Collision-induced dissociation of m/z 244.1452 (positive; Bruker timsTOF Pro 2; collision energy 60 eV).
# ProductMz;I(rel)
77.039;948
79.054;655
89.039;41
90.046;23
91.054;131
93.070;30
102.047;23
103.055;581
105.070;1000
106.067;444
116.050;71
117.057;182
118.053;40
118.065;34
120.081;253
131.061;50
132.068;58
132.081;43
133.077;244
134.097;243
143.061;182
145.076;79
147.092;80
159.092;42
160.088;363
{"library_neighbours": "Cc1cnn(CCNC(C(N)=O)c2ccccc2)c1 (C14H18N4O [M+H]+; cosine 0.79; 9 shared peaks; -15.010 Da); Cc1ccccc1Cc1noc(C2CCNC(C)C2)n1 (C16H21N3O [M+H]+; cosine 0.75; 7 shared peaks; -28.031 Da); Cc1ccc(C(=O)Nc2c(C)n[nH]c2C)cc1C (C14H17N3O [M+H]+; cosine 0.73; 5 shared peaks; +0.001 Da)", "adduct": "[M+H]+", "candidate_formulas": "C11H18FN3O2 (-1.6 ppm), C14H17N3O (+3.1 ppm), C13H22ClNO (-4.4 ppm); 8 CHNOPSFCl formulas within 10 ppm", "formula": "C14H17N3O", "diagnostic_ions": "77.039 = phenyl", "smiles": "Cc1cccc(C)c1NCc1noc(C2CC2)n1"}
